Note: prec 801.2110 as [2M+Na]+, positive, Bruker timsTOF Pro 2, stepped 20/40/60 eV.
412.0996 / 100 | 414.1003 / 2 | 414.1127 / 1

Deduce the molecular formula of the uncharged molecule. C18H14F3N5O2
Deduce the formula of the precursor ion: C36H28F6N10NaO4+
